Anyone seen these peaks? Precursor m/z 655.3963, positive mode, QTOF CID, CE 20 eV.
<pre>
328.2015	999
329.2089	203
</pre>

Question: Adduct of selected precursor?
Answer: [2M+H]+
Question: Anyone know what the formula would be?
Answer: C19H25N3O2
Question: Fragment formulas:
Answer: 328.2015 C19H26N3O2+
